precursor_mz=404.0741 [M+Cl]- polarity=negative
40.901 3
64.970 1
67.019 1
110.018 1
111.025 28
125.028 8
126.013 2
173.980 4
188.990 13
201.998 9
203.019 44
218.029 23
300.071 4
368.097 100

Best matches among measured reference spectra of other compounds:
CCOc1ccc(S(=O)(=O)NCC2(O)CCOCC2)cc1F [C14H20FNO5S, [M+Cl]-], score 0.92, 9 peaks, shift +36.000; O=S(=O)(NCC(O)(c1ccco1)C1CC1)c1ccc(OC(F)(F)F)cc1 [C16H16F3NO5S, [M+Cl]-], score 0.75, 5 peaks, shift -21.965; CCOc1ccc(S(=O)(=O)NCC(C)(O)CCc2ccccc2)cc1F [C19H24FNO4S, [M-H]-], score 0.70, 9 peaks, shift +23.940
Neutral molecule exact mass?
369.1046
Possible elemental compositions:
C17H20FNO5S (+0.2 ppm), C15H14F3N5O3 (-0.5 ppm), C11H24N5O3PS2 (-3.0 ppm); 57 CHNOPSFCl formulas within 5 ppm
Molecular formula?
C17H20FNO5S
Can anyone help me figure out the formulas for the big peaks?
368.097 C17H19FNO5S-; 300.071 C13H15FNO4S-; 218.029 C8H9FNO3S-; 203.019 C8H8FO3S-; 201.998 C7H5FNO3S-; 111.025 C6H4FO-
Enter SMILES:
CCOc1ccc(S(=O)(=O)NCC(O)(c2ccco2)C2CC2)cc1F
Instrument:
Orbitrap ID-X
CE:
stepped or merged NCE 15/20/60
